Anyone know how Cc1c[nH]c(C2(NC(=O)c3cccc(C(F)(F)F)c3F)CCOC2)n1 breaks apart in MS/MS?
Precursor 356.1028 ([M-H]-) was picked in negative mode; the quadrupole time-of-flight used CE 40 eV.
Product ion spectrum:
• 121.077,67 C7H9N2-
• 143.010,14 C7H2F3-
• 149.072,53 C8H9N2O-
• 163.017,42 C7H3F4-
• 186.018,11 C8H3F3NO-
• 288.076,100 C15H9F3N3-
• 290.092,28 C15H11F3N3-
• 318.086,87 C16H11F3N3O-
CCS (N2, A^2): 179.3
